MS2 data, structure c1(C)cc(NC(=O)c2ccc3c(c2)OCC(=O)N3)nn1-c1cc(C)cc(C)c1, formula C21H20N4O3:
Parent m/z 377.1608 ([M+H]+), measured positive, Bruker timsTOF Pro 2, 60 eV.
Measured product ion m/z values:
78.036:10[C5H4N+] 92.051:27[C6H6N+] 105.034:9[C7H5O+] 106.030:34[C6H4NO+] 115.055:11 120.045:20[C7H6NO+] 143.074:10 144.081:14 145.088:14 148.040:80[C8H6NO2+] 155.061:29 158.097:14 161.108:11 169.077:91[C11H9N2+] 170.084:58[C11H10N2+] 176.035:100[C9H6NO3+] 202.135:8[C12H16N3+] 212.119:14[C13H14N3+] 331.157:29[C20H19N4O+] 359.152:26[C21H19N4O2+]
CCS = 203.1
